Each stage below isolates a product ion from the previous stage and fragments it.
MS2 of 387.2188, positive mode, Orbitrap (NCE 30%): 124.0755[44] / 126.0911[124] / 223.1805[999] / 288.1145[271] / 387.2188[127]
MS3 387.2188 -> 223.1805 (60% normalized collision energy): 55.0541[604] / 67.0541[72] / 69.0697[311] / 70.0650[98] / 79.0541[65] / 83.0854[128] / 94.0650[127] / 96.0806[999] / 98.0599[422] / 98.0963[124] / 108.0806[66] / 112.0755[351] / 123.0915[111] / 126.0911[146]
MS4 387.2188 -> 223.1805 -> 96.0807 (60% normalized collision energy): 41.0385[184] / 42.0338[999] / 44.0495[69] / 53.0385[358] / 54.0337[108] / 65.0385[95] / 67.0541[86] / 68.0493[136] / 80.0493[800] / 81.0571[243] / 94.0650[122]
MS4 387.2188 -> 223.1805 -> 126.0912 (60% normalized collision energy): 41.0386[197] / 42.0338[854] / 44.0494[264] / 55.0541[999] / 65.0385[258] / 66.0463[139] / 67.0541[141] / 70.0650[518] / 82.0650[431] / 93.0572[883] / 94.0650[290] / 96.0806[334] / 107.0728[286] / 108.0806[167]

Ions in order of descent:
C21H28FN4O2+ -(C8H5FN2O)-> C13H23N2O+ -(C7H13NO)-> C6H10N+
C21H28FN4O2+ -(C8H5FN2O)-> C13H23N2O+ -(C6H11N)-> C7H12NO+
- By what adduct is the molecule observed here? [M+H]+
- What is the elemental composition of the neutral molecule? C21H27FN4O2
- Molecular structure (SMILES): O=C(NC1CCCCC1)C1CCN(Cc2noc(-c3ccc(F)cc3)n2)CC1
- Name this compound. N-cyclohexyl-1-{[5-(4-fluorophenyl)-1,2,4-oxadiazol-3-yl]methyl}piperidine-4-carboxamide
